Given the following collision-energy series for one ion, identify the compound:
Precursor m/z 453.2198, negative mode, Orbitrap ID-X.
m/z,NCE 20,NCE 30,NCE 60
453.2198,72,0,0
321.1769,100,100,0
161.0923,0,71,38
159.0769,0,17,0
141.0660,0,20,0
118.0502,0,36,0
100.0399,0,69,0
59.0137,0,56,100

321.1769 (C12H25N4O6-) is most intense at low collision energy but is overtaken by 59.0137 (C2H3O2-) at high collision energy.
ADDUCT	[M-H]-
FRAGMENTS	321.1769 C12H25N4O6-, 161.0923 C6H13N2O3-, 159.0769 C6H11N2O3-, 141.0660 C6H9N2O2-, 118.0502 C4H8NO3-, 100.0399 C4H6NO2-, 59.0137 C2H3O2-
FORMULA	C17H34N4O10
CLASS	Organic oxygen compounds > Organooxygen compounds > Carbohydrates and carbohydrate conjugates
NAME	ribostamycin
SMILES	C1(OC2C(O)C(N)CC(N)C2OC2OC(CN)C(O)C(O)C2N)OC(CO)C(O)C1O
MAIN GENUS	Streptomyces
